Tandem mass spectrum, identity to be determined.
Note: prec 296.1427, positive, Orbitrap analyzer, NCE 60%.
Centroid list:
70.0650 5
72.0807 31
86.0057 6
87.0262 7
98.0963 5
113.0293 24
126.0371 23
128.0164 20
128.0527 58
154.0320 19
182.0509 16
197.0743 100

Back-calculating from [M+H]+, 296.1427 - 1.0073 yields a neutral mass of 295.1354 Da.
Candidate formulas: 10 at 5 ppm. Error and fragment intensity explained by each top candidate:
C14H21N3O2S -0.1 ppm, 100%
C13H23ClFNO3 +1.3 ppm, 45%
C9H22ClN7S +2.8 ppm, 88%
C11H22FN3O3S -4.0 ppm, 57%
Result: C14H21N3O2S explains the most MS/MS signal at -0.1 ppm, RDBE 6.
Fragment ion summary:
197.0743 C9H13N2OS+, loss of C5H9NO
182.0509 C8H10N2OS+, loss of C6H12NO
154.0320 C7H8NOS+, loss of C7H14N2O
128.0527 C6H10NS+, loss of C8H12N2O2
126.0371 C6H8NS+, loss of C8H14N2O2
113.0293 C5H7NS+, loss of C9H15N2O2
98.0963 C6H12N+, loss of C8H10N2O2S
86.0057 C3H4NS+, loss of C11H18N2O2
72.0807 C4H10N+, loss of C10H12N2O2S
Interpreted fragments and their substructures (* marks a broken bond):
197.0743 *C(C)NC(=O)c1cnc(C(C)C)s1
154.0320 *C(=O)c1cnc(C(C)C)s1
128.0527 *c1cnc(C(C)C)s1
126.0371 *c1cnc(C(C)C)s1
Correct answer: CC(NC(=O)c1cnc(C(C)C)s1)C(=O)N1CCCC1 with formula C14H21N3O2S
